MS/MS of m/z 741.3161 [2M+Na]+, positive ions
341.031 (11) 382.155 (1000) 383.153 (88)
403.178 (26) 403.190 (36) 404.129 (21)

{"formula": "C19H22FN3O3", "precursor_ion": "C38H44F2N6NaO6+", "instrument": "Bruker timsTOF Pro 2", "collision_energy": "stepped 20/40/60 eV", "ccs": "259.8"}
